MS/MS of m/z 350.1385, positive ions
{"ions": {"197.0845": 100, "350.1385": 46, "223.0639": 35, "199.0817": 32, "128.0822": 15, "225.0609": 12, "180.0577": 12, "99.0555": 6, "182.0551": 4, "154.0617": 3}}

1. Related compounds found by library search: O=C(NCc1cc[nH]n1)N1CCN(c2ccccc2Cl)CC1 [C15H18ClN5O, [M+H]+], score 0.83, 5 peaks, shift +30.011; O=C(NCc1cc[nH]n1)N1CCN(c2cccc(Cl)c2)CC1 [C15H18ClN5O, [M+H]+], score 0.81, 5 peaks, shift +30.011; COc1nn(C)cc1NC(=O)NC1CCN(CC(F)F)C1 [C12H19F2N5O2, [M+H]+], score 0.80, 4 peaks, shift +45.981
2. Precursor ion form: [M+H]+
3. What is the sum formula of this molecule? C16H20ClN5O2
4. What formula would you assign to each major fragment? 223.0639 C11H12ClN2O+; 197.0845 C10H14ClN2+; 180.0577 C10H11ClN+; 128.0822 C5H10N3O+; 99.0555 C4H7N2O+
5. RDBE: 9
6. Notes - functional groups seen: aniline nitrogen, urea, benzene ring, pyrrolidine, aryl chloride
7. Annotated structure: Cc1noc(CCNC(=O)NC2CCN(c3ccc(Cl)cc3)C2)n1
8. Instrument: Bruker timsTOF Pro 2
9. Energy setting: 20 eV
10. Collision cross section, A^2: 183.1
